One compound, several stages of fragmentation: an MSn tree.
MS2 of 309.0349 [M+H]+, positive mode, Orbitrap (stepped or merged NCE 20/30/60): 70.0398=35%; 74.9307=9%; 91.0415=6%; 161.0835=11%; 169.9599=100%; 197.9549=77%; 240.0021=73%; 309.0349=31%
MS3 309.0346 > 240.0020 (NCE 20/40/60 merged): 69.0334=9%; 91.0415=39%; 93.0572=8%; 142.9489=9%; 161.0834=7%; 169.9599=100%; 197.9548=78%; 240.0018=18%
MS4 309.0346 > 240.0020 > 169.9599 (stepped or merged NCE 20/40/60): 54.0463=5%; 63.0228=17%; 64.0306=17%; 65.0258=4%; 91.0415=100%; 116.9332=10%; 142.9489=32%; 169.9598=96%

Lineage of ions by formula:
C12H14BrN4O+ -(C2H3N3)-> C10H11BrNO+ -(C4H6O)-> C6H5BrN+
- Based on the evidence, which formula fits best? C12H13BrN4O
- Connectivity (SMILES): CC(CC(=O)Nc1ccc(Br)cc1)n1cncn1
- Compound: N-(4-bromophenyl)-3-(1H-1,2,4-triazol-1-yl)butanamide
